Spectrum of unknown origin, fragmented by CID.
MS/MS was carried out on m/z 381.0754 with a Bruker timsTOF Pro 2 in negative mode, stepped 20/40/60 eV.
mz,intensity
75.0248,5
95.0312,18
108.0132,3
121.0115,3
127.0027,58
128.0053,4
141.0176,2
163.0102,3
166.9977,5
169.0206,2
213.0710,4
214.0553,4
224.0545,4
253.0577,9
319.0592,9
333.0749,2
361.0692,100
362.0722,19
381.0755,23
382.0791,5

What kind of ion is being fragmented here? [M-H]-. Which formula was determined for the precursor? C17H18FN2O3S2-. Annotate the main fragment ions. 361.0692 C17H17N2O3S2-; 214.0553 C9H12NO3S-; 166.9977 C8H4FOS-; 127.0027 C6H4FS-; 108.0132 C2H6NO2S-; 95.0312 C6H4F-. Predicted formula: C17H19FN2O3S2. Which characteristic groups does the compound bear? amide; sulfonamide; thioether; benzene ring; aryl fluoride. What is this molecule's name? N-[3-(dimethylsulfamoyl)-4-methylphenyl]-2-[(2-fluorophenyl)sulfanyl]acetamide. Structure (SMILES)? Cc1ccc(NC(=O)CSc2ccccc2F)cc1S(=O)(=O)N(C)C.
